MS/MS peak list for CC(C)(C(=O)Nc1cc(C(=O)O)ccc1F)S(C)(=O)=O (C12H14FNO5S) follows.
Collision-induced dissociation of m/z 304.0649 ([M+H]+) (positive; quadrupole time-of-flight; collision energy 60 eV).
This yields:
mz:83.030 int:30
mz:90.035 int:64
mz:103.055 int:18
mz:109.046 int:21 = C7H6F+
mz:110.041 int:100 = C6H5FN+
mz:112.057 int:17 = C6H7FN+
mz:117.058 int:38
mz:130.066 int:41
mz:135.049 int:24
mz:136.057 int:21
mz:138.035 int:21 = C7H5FNO+
mz:150.072 int:20 = C9H9FN+
mz:158.061 int:17
mz:166.031 int:36 = C8H5FNO2+
mz:192.047 int:28 = C10H7FNO2+
mz:196.077 int:39 = C10H11FNO2+
CCS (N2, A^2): 167.9
